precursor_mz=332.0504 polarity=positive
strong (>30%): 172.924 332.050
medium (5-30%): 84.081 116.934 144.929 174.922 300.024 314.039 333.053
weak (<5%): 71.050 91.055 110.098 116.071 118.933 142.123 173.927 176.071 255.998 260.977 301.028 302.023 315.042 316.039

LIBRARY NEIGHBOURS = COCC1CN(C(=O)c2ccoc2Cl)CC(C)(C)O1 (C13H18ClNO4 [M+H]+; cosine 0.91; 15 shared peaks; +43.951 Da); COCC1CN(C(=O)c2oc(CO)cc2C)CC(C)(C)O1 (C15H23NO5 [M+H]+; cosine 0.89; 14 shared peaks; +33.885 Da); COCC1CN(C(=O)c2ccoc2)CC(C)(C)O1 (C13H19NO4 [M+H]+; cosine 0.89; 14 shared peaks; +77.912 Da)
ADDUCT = [M+H]+
FORMULA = C13H18BrNO4
RDBE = 5
GROUPS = amide, methoxy, morpholine, furan, aryl bromide
SMILES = C(=O)(c1coc(Br)c1)N1CC(COC)OC(C)(C)C1
INSTRUMENT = Bruker timsTOF Pro 2
COLLISION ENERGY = 20/40/60 eV combined
